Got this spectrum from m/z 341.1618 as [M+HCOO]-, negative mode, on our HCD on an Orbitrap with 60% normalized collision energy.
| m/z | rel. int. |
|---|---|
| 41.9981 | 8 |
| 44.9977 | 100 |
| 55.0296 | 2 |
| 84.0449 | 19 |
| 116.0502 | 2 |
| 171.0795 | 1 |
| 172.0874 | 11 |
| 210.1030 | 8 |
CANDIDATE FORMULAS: C17H20N4O (-0.4 ppm), C17H28S2 (+1.2 ppm), C9H22ClFN8 (-1.4 ppm), C14H29FOS2 (-2.7 ppm), C12H20F4N4 (+4.0 ppm); 11 CHNOPSFCl formulas within 5 ppm
FORMULA: C17H20N4O
FRAGMENTS: 210.1030 C13H12N3-, 172.0874 C10H10N3-, 84.0449 C4H6NO-, 41.9981 CNO-
GROUPS: amide; benzene ring
SMILES: C1Cc2nnc(Cc3ccccc3)n2CC1NC(=O)C1CC1
